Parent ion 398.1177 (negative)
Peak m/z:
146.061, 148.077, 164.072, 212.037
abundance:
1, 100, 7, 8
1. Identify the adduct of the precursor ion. [M-H]-
2. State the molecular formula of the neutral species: C20H21N3O4S
3. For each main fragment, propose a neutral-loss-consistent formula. 212.037 C9H10NO3S-; 148.077 C9H10NO-
4. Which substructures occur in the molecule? amide; aniline nitrogen; sulfonamide; benzene ring; pyridine
5. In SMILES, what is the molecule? CCc1cc(=O)c2cc(NS(=O)(=O)c3cccc(C(=O)N(C)C)c3)ccc2[nH]1
6. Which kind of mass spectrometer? Bruker timsTOF Pro 2
7. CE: 60 eV
8. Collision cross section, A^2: 189.3
